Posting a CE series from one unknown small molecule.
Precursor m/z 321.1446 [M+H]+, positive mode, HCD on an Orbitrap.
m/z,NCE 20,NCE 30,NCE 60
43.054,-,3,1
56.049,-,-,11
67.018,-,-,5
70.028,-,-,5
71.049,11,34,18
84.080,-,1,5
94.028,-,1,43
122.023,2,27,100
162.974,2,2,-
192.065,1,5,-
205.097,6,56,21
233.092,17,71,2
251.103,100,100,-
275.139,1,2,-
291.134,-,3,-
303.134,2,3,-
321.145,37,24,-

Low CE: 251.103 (C12H15N2O4+) most intense. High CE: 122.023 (C6H4NO2+) most intense.
What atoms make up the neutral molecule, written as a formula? C16H20N2O5. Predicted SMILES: O=C(O)C1CCCN(C(=O)c2ccnc(OC3CCOC3)c2)C1.
